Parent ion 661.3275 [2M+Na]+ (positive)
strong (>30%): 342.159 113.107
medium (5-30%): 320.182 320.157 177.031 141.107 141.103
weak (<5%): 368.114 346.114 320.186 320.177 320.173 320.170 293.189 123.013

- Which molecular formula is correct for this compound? C17H22FN3O2
- Fragment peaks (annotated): 342.159 C17H22FN3NaO2+; 141.103 C7H13N2O+; 113.107 C6H13N2+
- Predicted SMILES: O=C(NCCCc1cccc(F)c1)N1CCN(C2CC2)C(=O)C1
- Instrument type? Bruker timsTOF Pro 2
- Energy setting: 40 eV
- CCS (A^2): 245.1
